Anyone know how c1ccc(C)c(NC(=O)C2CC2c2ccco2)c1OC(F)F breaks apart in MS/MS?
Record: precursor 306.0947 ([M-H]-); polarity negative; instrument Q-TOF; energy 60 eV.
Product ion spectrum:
m/z 106.066  5 | 107.038  11 | 107.050  5 | 117.021  6 | 120.046  6 | 121.054  30 | 122.062  100 | 131.038  10 | 132.046  51 | 148.041  30.
